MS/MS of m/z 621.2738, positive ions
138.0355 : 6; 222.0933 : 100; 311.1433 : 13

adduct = [2M+H]+
formula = C15H19FN2O4
instrument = Bruker timsTOF Pro 2
collision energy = 40 eV
ccs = 243.8
